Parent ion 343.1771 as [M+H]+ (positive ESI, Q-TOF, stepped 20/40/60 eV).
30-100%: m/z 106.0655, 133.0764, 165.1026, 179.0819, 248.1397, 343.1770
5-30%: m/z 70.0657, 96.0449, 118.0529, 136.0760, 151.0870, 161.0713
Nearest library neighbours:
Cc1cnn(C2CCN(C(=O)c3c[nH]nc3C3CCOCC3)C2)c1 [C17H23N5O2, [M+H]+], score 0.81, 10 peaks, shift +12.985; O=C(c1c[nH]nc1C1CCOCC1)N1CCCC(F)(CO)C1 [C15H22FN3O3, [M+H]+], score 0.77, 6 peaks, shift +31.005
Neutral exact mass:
342.1692
Empirical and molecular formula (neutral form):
C18H22N4O3
Which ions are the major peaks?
179.0819 C9H11N2O2+, 165.1026 C9H13N2O+, 133.0764 C8H9N2+
In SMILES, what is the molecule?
O=C(c1c[nH]nc1C1CCOCC1)N1CCC(Oc2ccccn2)C1
